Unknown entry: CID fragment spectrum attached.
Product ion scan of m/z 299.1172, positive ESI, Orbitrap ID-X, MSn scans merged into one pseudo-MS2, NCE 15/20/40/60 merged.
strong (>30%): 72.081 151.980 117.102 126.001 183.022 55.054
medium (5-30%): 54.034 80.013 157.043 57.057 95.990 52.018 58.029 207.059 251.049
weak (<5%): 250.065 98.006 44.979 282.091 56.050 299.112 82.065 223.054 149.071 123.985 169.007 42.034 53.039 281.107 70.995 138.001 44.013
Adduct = [M+H]+
Formula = C12H18N4O3S
Smiles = CNC(=O)c1ccsc1NC(=O)NC(C(N)=O)C(C)C
